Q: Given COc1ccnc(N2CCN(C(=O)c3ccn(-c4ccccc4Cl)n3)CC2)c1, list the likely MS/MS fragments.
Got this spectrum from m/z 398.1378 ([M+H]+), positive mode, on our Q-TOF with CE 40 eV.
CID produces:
LARGE, over 30%:
205.017
MEDIUM, 5 to 30%:
151.087 204.033 248.059
SMALL, up to 5%:
142.053 177.103 192.114 223.028 355.097 380.129 398.138
CCS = 187.6
